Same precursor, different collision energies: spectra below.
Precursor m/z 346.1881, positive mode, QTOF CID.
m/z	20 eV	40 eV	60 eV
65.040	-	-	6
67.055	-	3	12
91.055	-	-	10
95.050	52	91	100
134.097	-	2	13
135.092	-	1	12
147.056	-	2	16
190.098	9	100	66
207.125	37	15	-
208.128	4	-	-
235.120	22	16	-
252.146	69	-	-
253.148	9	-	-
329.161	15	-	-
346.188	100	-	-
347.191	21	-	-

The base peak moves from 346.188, C17H24N5O3+, at the lowest energy to 95.050, C6H7O+, at the highest.
Precursor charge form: [M+H]+. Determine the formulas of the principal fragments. 329.161 C17H21N4O3+; 252.146 C11H18N5O2+; 235.120 C11H15N4O2+; 207.125 C10H15N4O+; 190.098 C10H12N3O+; 147.056 C8H7N2O+; 135.092 C8H11N2+; 95.050 C6H7O+. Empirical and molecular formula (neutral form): C17H23N5O3. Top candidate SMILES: N1(CC(=O)NC(C)c2ccco2)CCCC(c2cc(C(N)=O)[nH]n2)C1.
